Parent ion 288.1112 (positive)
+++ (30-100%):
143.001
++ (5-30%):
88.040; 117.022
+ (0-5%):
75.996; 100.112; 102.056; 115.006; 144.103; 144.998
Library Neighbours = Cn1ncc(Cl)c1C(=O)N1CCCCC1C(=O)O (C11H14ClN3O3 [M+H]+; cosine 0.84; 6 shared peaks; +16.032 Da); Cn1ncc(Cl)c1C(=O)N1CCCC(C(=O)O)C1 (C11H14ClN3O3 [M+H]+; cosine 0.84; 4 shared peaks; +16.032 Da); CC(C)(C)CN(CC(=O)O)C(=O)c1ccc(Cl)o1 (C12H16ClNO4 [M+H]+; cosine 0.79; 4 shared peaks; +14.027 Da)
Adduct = [M+H]+
Candidate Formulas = C12H18ClN3O3 (+0.9 ppm), C13H13F4N3 (-2.2 ppm), C9H18FNO8 (+7.9 ppm), C10H17ClF3N3O (+9.4 ppm); 29 CHNOPSFCl formulas within 10 ppm
Formula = C12H18ClN3O3
Fragments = 143.001 C5H4ClN2O+; 117.022 C4H6ClN2+; 115.006 C4H4ClN2+; 100.112 C6H14N+; 88.040 C3H6NO2+
Smiles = CC(C)CC(C(=O)O)N(C)C(=O)c1c(Cl)cnn1C
Instrument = Bruker timsTOF Pro 2
Collision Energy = 40 eV
Ccs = 165.0
